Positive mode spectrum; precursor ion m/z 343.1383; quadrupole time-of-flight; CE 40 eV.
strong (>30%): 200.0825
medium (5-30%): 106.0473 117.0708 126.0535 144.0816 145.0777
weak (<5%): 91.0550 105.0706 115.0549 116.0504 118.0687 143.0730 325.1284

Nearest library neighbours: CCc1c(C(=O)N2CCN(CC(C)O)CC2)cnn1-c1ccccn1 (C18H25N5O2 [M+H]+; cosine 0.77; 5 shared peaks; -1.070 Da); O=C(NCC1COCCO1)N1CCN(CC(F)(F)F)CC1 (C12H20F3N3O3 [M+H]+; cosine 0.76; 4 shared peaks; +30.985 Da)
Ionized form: [M+H]+
From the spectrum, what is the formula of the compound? C15H17F3N4O2
Peak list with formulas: 126.0535 C4H7F3N+; 106.0473 C4H6F2N+
Neutral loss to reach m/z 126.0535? C11H11N3O2
Predicted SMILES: Cc1cc(C)cc(-n2ncc(C(=O)N(CCO)CC(F)(F)F)n2)c1
